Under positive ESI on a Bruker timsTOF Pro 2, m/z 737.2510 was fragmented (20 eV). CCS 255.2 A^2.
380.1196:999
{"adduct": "[2M+Na]+", "formula": "C16H18F3N3O3"}
